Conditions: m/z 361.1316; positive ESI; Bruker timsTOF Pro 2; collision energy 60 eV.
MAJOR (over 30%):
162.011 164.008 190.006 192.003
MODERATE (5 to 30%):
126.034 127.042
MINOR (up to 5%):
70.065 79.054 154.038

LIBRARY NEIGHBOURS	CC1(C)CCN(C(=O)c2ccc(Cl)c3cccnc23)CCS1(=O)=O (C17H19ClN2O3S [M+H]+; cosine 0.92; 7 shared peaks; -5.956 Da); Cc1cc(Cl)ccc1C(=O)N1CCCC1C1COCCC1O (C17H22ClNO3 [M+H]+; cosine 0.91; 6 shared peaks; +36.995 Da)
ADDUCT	[M+H]+
NEUTRAL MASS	360.1241
CANDIDATE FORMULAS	C19H21ClN2O3 (+0.7 ppm), C14H21ClF4N2O2 (+4.3 ppm), C9H22ClFN8O2S (-4.4 ppm), C12H26ClN2O6P (+7.3 ppm), C14H17N8O2P (+8.7 ppm); 97 CHNOPSFCl formulas within 10 ppm
FORMULA	C19H21ClN2O3
FRAGMENTS	190.006 C10H5ClNO+; 162.011 C9H5ClN+; 127.042 C9H5N+; 126.034 C9H4N+
SMILES	c1cc(Cl)c2cccnc2c1C(=O)N1CCCC1C1COCCC1O
